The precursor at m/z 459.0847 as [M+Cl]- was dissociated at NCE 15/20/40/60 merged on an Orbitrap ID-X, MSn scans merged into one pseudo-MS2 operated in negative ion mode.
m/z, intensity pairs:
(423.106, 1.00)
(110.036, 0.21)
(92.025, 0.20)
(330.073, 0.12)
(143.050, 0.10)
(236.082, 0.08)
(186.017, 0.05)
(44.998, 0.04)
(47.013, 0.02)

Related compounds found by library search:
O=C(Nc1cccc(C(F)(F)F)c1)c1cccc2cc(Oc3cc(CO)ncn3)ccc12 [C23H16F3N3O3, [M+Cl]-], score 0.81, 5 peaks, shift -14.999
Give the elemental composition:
C22H15F3N4O2
Which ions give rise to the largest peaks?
423.106 C22H14F3N4O2-; 110.036 C4H4N3O-; 92.025 C4H2N3-
Give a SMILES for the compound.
Nc1nccc(Oc2ccc3c(C(=O)Nc4cccc(C(F)(F)F)c4)cccc3c2)n1
